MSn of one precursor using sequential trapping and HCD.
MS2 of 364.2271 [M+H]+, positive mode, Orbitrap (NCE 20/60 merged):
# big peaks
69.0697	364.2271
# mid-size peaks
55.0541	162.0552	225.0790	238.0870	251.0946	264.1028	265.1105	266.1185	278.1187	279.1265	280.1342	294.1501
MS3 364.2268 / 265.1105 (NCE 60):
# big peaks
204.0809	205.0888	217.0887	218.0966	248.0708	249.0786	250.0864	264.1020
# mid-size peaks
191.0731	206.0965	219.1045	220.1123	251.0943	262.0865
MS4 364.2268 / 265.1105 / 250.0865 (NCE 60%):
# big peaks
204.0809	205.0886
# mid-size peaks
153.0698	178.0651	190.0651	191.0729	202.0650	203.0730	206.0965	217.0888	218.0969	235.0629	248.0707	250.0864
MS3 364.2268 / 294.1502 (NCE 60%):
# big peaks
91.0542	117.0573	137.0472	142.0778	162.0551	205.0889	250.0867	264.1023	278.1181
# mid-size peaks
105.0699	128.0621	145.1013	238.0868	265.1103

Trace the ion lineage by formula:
C24H30NO2+, minus C7H15 gives C17H15NO2+, minus CH3 gives C16H12NO2+
C24H30NO2+, minus C5H10 gives C19H20NO2+
{"formula": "C24H29NO2", "class": "Tetralins", "smiles": "Cc1cc2c(cc1C1(c3ccc(C(=O)O)cn3)CC1)C(C)(C)CCC2(C)C"}
